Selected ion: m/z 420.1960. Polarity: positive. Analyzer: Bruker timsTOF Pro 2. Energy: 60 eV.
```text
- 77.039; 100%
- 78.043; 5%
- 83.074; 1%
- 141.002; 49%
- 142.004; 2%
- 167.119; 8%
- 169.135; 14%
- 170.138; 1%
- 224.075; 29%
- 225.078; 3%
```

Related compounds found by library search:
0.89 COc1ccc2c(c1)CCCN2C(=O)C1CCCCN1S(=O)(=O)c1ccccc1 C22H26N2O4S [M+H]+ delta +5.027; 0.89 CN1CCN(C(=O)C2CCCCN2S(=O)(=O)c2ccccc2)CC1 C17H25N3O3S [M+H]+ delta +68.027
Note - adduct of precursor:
[M+H]+
Formulas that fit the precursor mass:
C16H32F3N3O2S2 (-0.2 ppm), C21H29N3O4S (+2.0 ppm), C20H34ClNO4S (-2.3 ppm), C14H26FN9O3S (+5.7 ppm), C22H30NO5P (+6.1 ppm); 119 CHNOPSFCl formulas within 10 ppm
State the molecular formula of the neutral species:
C21H29N3O4S
Q: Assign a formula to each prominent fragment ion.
224.075 C11H14NO2S+, 141.002 C6H5O2S+, 77.039 C6H5+
Precursor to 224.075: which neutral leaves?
C10H16N2O2
Signature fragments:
77.039 = phenyl
Structural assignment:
CN1CCC2(CCN(C(=O)C3CCCCN3S(=O)(=O)c3ccccc3)CC2)C1=O
